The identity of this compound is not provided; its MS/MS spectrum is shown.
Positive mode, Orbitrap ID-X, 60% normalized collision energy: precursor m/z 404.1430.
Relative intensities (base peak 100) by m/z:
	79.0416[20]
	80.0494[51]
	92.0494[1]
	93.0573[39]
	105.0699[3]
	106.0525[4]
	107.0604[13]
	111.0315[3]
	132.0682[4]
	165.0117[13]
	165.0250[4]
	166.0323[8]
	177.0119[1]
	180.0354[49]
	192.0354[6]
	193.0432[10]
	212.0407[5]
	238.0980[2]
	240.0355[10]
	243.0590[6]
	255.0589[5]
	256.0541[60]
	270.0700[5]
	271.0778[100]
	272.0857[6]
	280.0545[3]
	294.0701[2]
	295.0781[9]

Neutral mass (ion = [M+H]+): 404.1430 - 1.0073 = 403.1357 Da.
Within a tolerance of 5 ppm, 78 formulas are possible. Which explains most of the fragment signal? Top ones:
C23H21N3O2S +0.7 ppm, 100%
C15H17N9O5 +1.1 ppm, 96%
C20H22FN3O3S -2.2 ppm, 100%
Coverage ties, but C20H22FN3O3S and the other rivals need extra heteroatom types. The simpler C23H21N3O2S is right (+0.7 ppm; RDBE 15).
Explaining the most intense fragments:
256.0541 C13H10N3OS+, loss of C10H12O
240.0355 C13H8N2OS+, loss of C10H14NO
193.0432 C9H9N2OS+, loss of C14H13NO
180.0354 C8H8N2OS+, loss of C15H14NO
166.0323 C8H8NOS+, loss of C15H14N2O
107.0604 C6H7N2+, loss of C17H15NO2S
93.0573 C6H7N+, loss of C17H15N2O2S
80.0494 C5H6N+, loss of C18H16N2O2S
79.0416 C5H5N+, loss of C18H17N2O2S
Assign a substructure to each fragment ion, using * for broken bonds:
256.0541 *Oc1ccc2nc(N(*)Cc3ccncc3)sc2c1
193.0432 *CN(*)c1nc2ccc(OC)cc2s1
180.0354 *N(*)c1nc2ccc(OC)cc2s1
166.0323 *c1nc2ccc(OC)cc2s1
Verdict: COc1ccc2nc(N(Cc3ccncc3)C(=O)CCc3ccccc3)sc2c1 (formula C23H21N3O2S).
